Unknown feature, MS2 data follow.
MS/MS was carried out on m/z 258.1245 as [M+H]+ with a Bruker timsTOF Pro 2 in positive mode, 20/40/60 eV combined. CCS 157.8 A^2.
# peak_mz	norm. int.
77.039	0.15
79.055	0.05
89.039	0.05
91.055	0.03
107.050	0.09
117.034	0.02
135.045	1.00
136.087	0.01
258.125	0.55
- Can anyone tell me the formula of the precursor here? C14H16N3O2+
- Give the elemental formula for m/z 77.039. C6H5+
- Neutral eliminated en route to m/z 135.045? C6H9N3
- Diagnostic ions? 91.055 = benzyl/tropylium; 77.039 = phenyl
- Empirical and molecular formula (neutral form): C14H15N3O2
- What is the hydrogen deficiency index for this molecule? 9
- Notes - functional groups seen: carboxylic acid, benzene ring, pyrimidine
- Suggested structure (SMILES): Cc1cc(C)nc(NCc2cccc(C(=O)O)c2)n1
